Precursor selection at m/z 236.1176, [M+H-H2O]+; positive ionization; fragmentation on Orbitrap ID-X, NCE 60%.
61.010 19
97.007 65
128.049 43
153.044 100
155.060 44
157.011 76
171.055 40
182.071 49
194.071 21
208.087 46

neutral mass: 253.1215
formula: C15H15N3O
fragments: 208.087 C13H10N3+, 182.071 C11H8N3+, 155.060 C10H7N2+, 153.044 C10H5N2+, 128.049 C9H6N+
smiles: N#Cc1cc2ccccc2nc1N1CCC(O)CC1
